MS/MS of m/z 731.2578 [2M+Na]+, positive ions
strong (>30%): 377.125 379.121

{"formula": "C17H23ClN2O4", "instrument": "Bruker timsTOF Pro 2", "collision_energy": "20 eV", "ccs": "254.8"}
